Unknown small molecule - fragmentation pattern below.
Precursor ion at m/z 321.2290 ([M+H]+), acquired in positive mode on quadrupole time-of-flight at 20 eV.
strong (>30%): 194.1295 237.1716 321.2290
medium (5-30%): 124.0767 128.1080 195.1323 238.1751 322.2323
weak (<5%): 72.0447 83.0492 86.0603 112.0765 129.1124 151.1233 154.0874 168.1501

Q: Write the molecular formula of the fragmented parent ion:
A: C17H29N4O2+
Q: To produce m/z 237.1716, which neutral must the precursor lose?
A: C5H8O
Q: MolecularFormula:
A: C17H28N4O2
Q: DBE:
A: 6
Q: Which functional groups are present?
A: urea; morpholine; pyrazole
Q: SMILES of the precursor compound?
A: Cc1nn(C)c(C)c1CCCNC(=O)N1CCOCC1C1CC1
